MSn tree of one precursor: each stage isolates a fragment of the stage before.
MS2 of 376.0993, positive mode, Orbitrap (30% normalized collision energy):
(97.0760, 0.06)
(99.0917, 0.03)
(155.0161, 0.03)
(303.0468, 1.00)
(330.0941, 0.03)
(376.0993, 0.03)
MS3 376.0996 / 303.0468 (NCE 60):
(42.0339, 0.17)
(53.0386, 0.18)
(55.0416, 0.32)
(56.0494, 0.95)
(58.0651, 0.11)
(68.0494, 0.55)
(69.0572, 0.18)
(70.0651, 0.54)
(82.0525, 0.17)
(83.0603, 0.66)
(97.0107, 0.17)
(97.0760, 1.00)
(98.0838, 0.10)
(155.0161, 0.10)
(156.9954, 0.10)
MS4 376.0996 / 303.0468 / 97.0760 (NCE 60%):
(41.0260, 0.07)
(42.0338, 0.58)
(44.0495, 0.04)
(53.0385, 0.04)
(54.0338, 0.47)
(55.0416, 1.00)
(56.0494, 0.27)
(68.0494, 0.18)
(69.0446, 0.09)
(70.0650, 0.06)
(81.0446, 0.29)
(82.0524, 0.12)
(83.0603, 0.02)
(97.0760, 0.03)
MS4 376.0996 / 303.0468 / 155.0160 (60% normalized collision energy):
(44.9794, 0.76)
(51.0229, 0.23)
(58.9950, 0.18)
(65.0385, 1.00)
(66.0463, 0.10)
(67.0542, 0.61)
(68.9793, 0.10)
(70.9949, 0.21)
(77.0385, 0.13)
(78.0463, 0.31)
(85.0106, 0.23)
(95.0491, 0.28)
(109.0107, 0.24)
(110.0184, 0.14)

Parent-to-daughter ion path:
C14H22N3O5S2+, minus C3H7NO gives C11H15N2O4S2+, minus C6H6O4S2 gives C5H9N2+
Adduct: [M+H]+
Formula: C14H21N3O5S2
Smiles: CCNC(=O)CN1CCN(S(=O)(=O)c2cc(C(=O)O)sc2C)CC1
